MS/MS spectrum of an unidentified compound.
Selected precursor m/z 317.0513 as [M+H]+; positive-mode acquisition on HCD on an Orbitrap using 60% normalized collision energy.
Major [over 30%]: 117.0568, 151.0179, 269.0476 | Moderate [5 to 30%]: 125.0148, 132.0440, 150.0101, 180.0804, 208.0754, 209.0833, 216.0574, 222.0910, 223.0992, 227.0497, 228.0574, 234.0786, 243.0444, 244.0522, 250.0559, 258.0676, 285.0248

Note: [M+H]+ assumed; M = 317.0513 - 1.0073 = 316.0440 Da.
formula_candidates=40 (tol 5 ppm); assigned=C16H13ClN2OS; error=+1.0 ppm; rdbe=11
Key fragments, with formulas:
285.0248 C15H10ClN2S+, loss of methanol (CH4O)
250.0559 C15H10N2S+, loss of CH4ClO
125.0148 C7H6Cl+, loss of C9H8N2OS; chlorobenzyl
For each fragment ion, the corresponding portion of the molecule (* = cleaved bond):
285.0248 *c1ccccc1-n1c(-c2ccc(Cl)cc2)c[nH]c1=S
250.0559 *c1ccc(-c2c[nH]c(=S)n2-c2ccccc2*)cc1
Spectrum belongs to 5-(4-chlorophenyl)-1-(2-methoxyphenyl)-1H-imidazole-2-thiol (C16H13ClN2OS); structure given as COc1ccccc1-n1c(-c2ccc(Cl)cc2)c[nH]c1=S.
